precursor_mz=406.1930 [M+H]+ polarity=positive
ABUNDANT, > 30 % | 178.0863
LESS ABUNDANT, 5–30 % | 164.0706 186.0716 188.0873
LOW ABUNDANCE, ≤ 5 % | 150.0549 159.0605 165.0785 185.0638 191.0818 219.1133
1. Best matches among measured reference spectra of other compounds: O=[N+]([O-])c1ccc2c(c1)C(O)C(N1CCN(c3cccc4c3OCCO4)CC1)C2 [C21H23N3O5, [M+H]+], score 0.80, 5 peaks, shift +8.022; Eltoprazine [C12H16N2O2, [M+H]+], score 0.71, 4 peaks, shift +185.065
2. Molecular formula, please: C24H24FN3O2
3. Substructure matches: tertiary amine, aniline nitrogen, benzene ring, pyridine, piperazine, aryl fluoride
4. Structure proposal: Fc1ccc(-c2cncc(CN3CCN(c4cccc5c4OCCO5)CC3)c2)cc1
5. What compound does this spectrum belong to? Adoprazine
6. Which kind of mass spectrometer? Orbitrap ID-X
7. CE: NCE 60%
